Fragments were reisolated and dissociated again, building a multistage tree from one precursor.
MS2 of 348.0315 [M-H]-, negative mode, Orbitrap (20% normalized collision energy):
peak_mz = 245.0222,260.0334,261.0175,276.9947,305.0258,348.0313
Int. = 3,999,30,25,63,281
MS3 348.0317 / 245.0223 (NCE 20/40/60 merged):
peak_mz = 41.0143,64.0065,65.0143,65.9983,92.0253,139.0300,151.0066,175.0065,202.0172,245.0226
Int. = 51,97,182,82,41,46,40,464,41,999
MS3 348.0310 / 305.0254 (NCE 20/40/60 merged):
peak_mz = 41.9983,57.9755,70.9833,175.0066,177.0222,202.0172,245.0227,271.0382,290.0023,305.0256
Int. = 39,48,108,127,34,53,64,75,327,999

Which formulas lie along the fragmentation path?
C14H11ClN5O2S-, minus C3H5NOS gives C11H6ClN4O-
C14H11ClN5O2S-, minus CHNO gives C13H10ClN4OS-
1. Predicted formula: C14H12ClN5O2S
2. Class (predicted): Pyrazoles
3. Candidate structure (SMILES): CC(Sc1nc2c(cnn2-c2cccc(Cl)c2)c(=O)[nH]1)C(N)=O
4. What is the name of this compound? HS38
